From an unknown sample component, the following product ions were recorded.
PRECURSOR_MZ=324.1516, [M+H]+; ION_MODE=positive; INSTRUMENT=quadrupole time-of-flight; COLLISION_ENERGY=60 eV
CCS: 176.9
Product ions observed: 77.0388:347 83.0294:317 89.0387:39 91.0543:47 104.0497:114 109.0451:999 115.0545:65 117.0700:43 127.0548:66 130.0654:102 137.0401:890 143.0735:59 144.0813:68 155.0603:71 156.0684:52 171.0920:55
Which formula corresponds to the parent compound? C19H18FN3O. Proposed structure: Cc1ccc(C(=O)NCCc2cnn(-c3ccccc3)c2)c(F)c1.
